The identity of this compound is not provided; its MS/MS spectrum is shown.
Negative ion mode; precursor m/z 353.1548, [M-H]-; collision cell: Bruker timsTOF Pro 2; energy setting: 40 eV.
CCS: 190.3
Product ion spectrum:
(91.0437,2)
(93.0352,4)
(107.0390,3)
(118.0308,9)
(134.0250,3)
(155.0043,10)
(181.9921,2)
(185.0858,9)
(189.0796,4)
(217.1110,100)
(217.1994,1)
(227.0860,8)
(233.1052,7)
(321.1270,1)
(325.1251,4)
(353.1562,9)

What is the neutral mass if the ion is [M-H]-? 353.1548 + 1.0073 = 354.1621 Da.
The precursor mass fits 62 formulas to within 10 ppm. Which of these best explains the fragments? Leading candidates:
C16H24FN4O2P 0.0 ppm, 98%
C17H24ClFN4O -0.5 ppm, 95%
C17H26N2O4S +2.1 ppm, 100%
Highest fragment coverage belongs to C17H26N2O4S, which deviates by +2.1 ppm and has RDBE 6.
Product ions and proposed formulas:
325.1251 C15H21N2O4S-, loss of ethylene (C2H4)
227.0860 C10H15N2O2S-, loss of C7H10O2
217.1110 C13H15NO2-, loss of C4H10NO2S
189.0796 C11H11NO2-, loss of C6H14NO2S
155.0043 C6H5NO2S-, loss of C11H20NO2
118.0308 C7H4NO-, loss of C10H21NO3S
93.0352 C6H5O-, loss of C11H20N2O3S
Fragment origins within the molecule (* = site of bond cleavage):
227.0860 *Nc1ccc(S(=O)(=O)N(C)C(C)C)cc1
217.1110 *c1ccc(NC(=O)CC2(OC)CCC2)cc1
155.0043 *Nc1ccc(S(*)(=O)=O)cc1
118.0308 *C(=O)Nc1ccc(*)cc1
Answer: C17H26N2O4S, COC1(CC(=O)Nc2ccc(S(=O)(=O)N(C)C(C)C)cc2)CCC1
